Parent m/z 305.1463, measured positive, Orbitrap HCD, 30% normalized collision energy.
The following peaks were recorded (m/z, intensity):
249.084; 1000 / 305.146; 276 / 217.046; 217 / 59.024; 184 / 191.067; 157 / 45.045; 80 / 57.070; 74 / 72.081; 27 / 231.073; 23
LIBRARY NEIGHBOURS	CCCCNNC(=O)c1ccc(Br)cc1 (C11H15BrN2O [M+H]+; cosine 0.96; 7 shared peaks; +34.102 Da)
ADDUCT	[M+H]+
FORMULA	C17H18F2N2O
FRAGMENTS	249.084 C13H11F2N2O+; 217.046 C13H7F2O+; 191.067 C12H9F2+; 59.024 CH3N2O+; 57.070 C4H9+; 45.045 CH5N2+
NEUTRAL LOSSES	C4H8 (butene) to 249.084
SMILES	CCCCNNC(=O)c1ccc(-c2cccc(F)c2F)cc1
